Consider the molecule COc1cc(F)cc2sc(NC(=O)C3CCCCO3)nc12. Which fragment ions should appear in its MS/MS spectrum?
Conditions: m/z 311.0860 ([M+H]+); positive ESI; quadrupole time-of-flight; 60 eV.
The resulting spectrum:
strong (>30%): 184.0106
medium (5-30%): 209.9908 199.0338 157.0003 129.0050 85.0658
weak (<5%): 113.9943
